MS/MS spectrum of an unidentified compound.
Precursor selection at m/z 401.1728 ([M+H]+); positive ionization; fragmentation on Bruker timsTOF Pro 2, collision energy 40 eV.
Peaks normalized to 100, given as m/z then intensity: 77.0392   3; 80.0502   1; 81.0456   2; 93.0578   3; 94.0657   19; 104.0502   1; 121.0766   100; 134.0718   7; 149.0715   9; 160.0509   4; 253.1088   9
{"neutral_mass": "400.1648", "precursor_ion": "C22H21N6O2+", "fragments": "253.1088 C14H13N4O+; 160.0509 C8H6N3O+; 134.0718 C7H8N3+; 121.0766 C7H9N2+; 94.0657 C6H8N+", "diagnostic_ions": "77.0392 = phenyl", "formula": "C22H20N6O2", "rdbe": "16", "groups": "urea; benzene ring; pyrazole", "smiles": "O=C(Nc1ccccc1)Nc1ccc(-c2noc(C3CCc4cn[nH]c4C3)n2)cc1"}
